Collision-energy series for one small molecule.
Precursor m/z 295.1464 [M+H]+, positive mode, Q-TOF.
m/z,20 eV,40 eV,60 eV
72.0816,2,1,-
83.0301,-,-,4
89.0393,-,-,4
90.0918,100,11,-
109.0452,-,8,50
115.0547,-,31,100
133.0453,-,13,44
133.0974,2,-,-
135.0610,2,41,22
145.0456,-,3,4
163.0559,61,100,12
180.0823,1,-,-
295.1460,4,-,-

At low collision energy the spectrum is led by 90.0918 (C4H12NO+); at high energy, 115.0547 (C9H7+) takes over.
1. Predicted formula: C15H19FN2O3
2. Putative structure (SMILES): CCC(CO)NC(=O)NC(C)c1cc2cccc(F)c2o1
